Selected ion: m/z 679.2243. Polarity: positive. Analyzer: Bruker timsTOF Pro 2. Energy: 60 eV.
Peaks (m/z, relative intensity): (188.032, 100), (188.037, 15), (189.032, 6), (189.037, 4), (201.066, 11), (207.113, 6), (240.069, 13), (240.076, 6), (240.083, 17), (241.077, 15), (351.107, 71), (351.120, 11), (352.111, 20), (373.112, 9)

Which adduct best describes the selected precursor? [2M+Na]+
Which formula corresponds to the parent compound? C16H16N4O4
Formula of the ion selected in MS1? C32H32N8NaO8+
Which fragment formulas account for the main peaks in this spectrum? 351.107 C16H16N4NaO4+, 201.066 C11H9N2O2+, 188.032 C8H7NNaO3+
What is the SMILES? Cc1oc2ncnc(NC(=O)CCNC(=O)c3ccco3)c2c1C
